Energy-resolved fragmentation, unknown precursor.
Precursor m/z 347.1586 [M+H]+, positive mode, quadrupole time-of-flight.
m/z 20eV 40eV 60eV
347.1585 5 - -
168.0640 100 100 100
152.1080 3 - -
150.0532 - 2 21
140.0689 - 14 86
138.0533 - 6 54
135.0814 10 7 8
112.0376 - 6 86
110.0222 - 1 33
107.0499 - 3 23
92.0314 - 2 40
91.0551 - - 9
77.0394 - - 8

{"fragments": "168.0640 C6H9F3NO+; 150.0532 C6H7F3N+; 140.0689 C5H9F3N+; 138.0533 C5H7F3N+; 112.0376 C3H5F3N+; 110.0222 C3H3F3N+; 92.0314 C3H4F2N+", "formula": "C16H21F3N2O3", "smiles": "c1(CNC(=O)C2COCCN2CC(F)(F)F)cccc(OCC)c1", "name": "N-[(3-ethoxyphenyl)methyl]-4-(2,2,2-trifluoroethyl)morpholine-3-carboxamide"}
